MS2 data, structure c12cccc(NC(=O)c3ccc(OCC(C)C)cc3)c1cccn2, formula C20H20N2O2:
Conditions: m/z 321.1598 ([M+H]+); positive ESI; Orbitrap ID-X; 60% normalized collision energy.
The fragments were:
79.0540 4 C6H7+
91.0540 2 C7H7+
103.0540 3 C8H7+
105.0697 44 C8H9+
121.0280 100 C7H5O2+
144.0678 4 C9H8N2+
145.0757 3 C9H9N2+
146.0596 10 C9H8NO+
157.0758 5
169.0759 3
171.0552 10 C10H7N2O+
184.0630 12
189.0657 5
201.0659 4
230.0965 4
245.1073 5 C17H13N2+
247.1226 2 C17H15N2+
257.1071 5 C18H13N2+
275.1178 7 C18H15N2O+
293.1286 2 C18H17N2O2+
